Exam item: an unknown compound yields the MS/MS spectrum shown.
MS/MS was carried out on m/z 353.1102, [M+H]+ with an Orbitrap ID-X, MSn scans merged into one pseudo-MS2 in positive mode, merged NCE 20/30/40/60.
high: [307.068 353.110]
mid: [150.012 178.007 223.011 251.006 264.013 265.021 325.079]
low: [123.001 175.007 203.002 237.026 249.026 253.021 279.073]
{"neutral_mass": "352.1028", "precursor_ion": "C15H21N4O2S2+", "fragments": "325.079 C13H17N4O2S2+; 307.068 C13H15N4OS2+; 265.021 C10H9N4OS2+; 251.006 C9H7N4OS2+; 223.011 C8H7N4S2+", "neutral_losses": "C2H4 (ethylene) to 325.079, C2H6O (ethanol) to 307.068", "formula": "C15H20N4O2S2", "rdbe": "8", "groups": "ester; thioether; thiophene; pyrimidine", "smiles": "CCCCN1CNc2c(C(=O)OCC)sc3nc(SC)nc1c23"}
